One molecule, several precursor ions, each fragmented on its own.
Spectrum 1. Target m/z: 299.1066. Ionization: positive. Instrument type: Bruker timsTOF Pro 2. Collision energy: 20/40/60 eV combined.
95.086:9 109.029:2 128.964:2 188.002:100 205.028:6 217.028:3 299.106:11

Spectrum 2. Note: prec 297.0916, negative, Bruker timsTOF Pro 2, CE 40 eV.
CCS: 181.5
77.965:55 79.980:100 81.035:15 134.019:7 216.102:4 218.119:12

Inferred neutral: 298.0993 from 299.1066 as [M+H]+, 298.0989 from 297.0916 as [M-H]-
- Elemental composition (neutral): C13H18N2O4S
- Major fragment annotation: from the [M-H]- precursor, 218.119 C13H16NO2-, 216.102 C13H14NO2-, 81.035 C5H5O-, 79.980 H2NO2S-, 77.965 NO2S-
- Structural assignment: Cc1oc(S(N)(=O)=O)cc1C(=O)NCC1CC=CCC1
